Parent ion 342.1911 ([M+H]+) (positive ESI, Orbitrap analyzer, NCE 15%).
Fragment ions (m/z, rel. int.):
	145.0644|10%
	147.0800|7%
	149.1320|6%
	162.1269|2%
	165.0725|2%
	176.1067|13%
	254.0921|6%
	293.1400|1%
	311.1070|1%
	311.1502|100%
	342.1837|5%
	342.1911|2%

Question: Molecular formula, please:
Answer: C18H23N5O2
Question: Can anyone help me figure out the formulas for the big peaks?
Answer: 311.1502 C17H19N4O2+, 254.0921 C14H12N3O2+, 176.1067 C11H14NO+, 147.0800 C10H11O+, 145.0644 C10H9O+
Question: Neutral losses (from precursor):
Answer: CH5N (methylamine) to 311.1502
Question: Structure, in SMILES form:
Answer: CNCc1c(C)cc(C(=O)Nc2cn[nH]c2C(=O)NC2CC2)cc1C
